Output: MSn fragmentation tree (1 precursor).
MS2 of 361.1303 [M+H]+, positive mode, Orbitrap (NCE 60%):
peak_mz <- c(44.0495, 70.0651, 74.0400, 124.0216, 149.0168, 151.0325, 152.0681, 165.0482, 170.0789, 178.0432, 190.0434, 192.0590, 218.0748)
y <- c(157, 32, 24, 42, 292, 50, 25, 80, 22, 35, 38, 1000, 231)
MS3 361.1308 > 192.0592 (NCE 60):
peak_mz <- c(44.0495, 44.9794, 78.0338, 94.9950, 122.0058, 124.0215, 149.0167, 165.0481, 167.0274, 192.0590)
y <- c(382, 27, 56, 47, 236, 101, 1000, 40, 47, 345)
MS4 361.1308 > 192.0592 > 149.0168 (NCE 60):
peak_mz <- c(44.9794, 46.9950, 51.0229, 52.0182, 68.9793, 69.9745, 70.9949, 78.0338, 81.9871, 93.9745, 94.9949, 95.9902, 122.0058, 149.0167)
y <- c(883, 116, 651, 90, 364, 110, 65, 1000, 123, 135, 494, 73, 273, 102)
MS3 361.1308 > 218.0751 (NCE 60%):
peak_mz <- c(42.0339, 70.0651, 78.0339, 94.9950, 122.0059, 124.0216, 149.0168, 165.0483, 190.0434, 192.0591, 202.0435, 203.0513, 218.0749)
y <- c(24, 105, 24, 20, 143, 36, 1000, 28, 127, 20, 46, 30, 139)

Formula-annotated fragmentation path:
C15H20F3N4OS+ -(C6H10F3NO)-> C9H10N3S+ -(C2H5N)-> C7H5N2S+
C15H20F3N4OS+ -(C4H8F3NO)-> C11H12N3S+
{"formula": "C15H19F3N4OS", "smiles": "Cc1cc2c(N3CCN(CC(C)(O)C(F)(F)F)CC3)ncnc2s1"}
